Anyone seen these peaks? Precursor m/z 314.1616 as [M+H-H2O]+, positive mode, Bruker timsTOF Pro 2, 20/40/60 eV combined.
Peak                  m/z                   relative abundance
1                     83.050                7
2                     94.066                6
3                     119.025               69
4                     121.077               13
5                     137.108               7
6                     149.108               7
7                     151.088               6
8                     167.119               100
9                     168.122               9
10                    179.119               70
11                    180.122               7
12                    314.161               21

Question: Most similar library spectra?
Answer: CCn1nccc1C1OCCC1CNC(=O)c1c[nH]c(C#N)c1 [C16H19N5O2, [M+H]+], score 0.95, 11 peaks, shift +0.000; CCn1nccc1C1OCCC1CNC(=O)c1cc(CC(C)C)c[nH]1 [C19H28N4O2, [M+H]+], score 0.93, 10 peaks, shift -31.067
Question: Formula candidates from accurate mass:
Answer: C9H27ClN7O2P (-1.1 ppm), C16H21N5O3 (+1.4 ppm), C9H26N5O6P (+8.5 ppm); 35 CHNOPSFCl formulas within 10 ppm
Question: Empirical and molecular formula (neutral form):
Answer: C16H21N5O3
Question: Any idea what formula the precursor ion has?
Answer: C16H20N5O2+
Question: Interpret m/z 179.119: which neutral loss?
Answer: C6H5N3O
Question: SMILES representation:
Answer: CC(=O)NC1(c2nc(C)no2)CCN(C(=O)c2ccc(C)n2C)C1
